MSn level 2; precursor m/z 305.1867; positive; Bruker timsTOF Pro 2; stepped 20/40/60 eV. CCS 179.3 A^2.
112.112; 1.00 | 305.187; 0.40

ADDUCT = [M+H]+
FORMULA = C17H24N2O3
SMILES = COC(=O)c1ccc(C)c(NC(=O)CN2CCCCCC2)c1
